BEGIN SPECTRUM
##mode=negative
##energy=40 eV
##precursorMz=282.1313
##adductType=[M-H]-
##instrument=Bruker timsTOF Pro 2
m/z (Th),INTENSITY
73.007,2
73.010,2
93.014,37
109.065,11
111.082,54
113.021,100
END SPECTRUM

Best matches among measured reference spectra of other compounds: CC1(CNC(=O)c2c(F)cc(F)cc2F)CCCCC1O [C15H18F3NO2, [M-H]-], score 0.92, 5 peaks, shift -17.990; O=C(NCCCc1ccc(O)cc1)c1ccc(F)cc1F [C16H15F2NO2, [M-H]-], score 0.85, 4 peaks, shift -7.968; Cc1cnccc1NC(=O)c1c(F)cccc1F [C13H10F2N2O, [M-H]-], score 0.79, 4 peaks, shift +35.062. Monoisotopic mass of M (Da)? 283.1384. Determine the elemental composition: C15H19F2NO2. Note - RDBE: 6. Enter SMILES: CC1(CNC(=O)c2cccc(F)c2F)CCCCC1O. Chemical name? 2,3-difluoro-N-[(2-hydroxy-1-methylcyclohexyl)methyl]benzamide.
